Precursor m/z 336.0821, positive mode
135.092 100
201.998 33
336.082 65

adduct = [M+H]+
neutral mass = 335.0746
formula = C14H18BrN5
smiles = Cc1nc(C)c(Br)c(NCc2cnn3c2CCCC3)n1
instrument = Bruker timsTOF Pro 2
collision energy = 20 eV
ccs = 174.8
